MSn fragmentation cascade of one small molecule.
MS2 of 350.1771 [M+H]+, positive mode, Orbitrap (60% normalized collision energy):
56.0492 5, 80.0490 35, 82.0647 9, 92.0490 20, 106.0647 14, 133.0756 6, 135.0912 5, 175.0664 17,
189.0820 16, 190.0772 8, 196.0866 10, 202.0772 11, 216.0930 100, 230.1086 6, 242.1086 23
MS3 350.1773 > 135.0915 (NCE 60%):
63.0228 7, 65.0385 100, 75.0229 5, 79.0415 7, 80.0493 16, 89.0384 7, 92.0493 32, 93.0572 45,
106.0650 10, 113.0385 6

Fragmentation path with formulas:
C20H21FN5+ -(C12H10FN3)-> C8H11N2+
FORMULA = C20H20FN5
SMILES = c1cc(CN2CCN(c3ncnc(-c4ccccc4)c3F)CC2)ccn1
